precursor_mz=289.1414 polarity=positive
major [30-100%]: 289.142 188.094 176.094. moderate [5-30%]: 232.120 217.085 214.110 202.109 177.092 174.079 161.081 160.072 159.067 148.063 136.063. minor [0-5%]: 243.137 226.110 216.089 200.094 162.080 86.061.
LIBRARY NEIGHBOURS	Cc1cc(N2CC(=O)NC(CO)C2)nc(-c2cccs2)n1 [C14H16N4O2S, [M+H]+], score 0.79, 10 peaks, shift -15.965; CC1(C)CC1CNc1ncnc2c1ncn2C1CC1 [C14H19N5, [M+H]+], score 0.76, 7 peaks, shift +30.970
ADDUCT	[M+H]+
FORMULA	C13H16N6O2
FRAGMENTS	232.120 C11H14N5O+, 188.094 C9H10N5+, 176.094 C8H10N5+
SMILES	O=C1CN(c2ncnc3c2ncn3C2CC2)CC(CO)N1
INSTRUMENT	Bruker timsTOF Pro 2
COLLISION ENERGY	40 eV
CCS	166.9
